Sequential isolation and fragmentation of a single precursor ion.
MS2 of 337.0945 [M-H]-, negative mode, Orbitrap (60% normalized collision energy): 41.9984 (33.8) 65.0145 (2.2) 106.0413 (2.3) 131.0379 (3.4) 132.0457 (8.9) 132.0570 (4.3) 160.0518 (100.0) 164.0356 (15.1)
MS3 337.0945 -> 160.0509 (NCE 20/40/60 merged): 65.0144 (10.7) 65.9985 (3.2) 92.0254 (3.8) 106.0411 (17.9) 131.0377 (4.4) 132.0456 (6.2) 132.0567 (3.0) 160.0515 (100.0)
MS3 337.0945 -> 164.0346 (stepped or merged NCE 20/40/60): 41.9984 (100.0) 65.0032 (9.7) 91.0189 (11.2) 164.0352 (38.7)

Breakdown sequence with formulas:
C17H13N4O4- -(C9H7NO3)-> C8H6N3O-
C17H13N4O4- -(C9H7N3O)-> C8H6NO3-
Formula: C17H14N4O4
Smiles: O=C(c1ccc2c(c1)OCO2)N1CCc2nc3cc[nH]n3c(=O)c2C1
